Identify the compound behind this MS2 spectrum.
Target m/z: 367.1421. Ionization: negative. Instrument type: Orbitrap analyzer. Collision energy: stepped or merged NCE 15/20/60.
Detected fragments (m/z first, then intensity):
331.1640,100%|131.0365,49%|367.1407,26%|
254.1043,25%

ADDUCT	[M+Cl]-
FORMULA	C18H24N2O4
GROUPS	amide, alcohol, methoxy, benzene ring, indole
SMILES	COc1ccc2cc(C(=O)NCC3(OCCO)CCCC3)[nH]c2c1
NAME	N-((1-(2-hydroxyethoxy)cyclopentyl)methyl)-6-methoxy-1H-indole-2-carboxamide
